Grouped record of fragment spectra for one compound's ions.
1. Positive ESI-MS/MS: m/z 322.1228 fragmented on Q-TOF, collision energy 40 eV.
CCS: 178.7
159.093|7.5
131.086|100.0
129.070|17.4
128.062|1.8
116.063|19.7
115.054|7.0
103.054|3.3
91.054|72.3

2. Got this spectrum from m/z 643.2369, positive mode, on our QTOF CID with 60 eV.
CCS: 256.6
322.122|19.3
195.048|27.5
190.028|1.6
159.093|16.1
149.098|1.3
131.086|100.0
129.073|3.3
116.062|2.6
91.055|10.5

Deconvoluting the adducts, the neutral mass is 321.1155 from 322.1228 as [M+H]+; 321.1148 from 643.2369 as [2M+H]+.
Formula: C15H19N3O3S
Fragments: from the [M+H]+ precursor, 131.086 C10H11+, 129.070 C10H9+, 116.063 C9H8+, 115.054 C9H7+, 91.054 C7H7+
Smiles: CC(C)c1nnc(NS(=O)(=O)c2ccc3c(c2)CCCC3)o1
